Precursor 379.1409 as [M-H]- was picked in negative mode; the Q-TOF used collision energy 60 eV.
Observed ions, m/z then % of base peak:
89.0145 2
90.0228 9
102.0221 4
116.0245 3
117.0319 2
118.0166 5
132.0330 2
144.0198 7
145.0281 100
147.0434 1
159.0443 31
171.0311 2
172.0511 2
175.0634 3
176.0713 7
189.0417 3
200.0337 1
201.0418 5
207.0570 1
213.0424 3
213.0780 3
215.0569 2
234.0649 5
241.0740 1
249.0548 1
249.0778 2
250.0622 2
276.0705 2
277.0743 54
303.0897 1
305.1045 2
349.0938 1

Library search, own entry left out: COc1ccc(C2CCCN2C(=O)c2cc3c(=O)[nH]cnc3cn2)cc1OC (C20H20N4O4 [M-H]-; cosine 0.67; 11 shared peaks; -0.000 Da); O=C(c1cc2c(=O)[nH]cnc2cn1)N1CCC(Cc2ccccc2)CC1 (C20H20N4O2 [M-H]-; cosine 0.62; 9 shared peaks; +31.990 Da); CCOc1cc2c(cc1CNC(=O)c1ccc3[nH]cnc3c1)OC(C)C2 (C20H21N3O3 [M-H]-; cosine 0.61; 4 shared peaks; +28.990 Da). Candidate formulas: C20H20N4O4 (-0.7 ppm), C9H21F4N8O2P (+5.4 ppm), C11H27F2N4O4PS (+6.1 ppm); 109 CHNOPSFCl formulas within 10 ppm. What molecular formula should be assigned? C20H20N4O4. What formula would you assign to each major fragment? 277.0743 C15H9N4O2-; 159.0443 C10H7O2-; 145.0281 C9H5O2-. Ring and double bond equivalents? 13. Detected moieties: amide, methoxy, benzene ring, pyridine, pyrrolidine, pyrimidine. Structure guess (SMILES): COc1ccc(OC)c(C2CCCN2C(=O)c2cc3c(=O)[nH]cnc3cn2)c1.
